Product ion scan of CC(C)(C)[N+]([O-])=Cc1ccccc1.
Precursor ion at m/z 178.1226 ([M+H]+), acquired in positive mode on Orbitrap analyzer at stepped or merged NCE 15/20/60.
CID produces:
51.0229 : 3
53.0385 : 2
57.0698 : 10
77.0385 : 8
95.0490 : 35
104.0494 : 13
105.0573 : 3
122.0599 : 100
178.1231 : 2
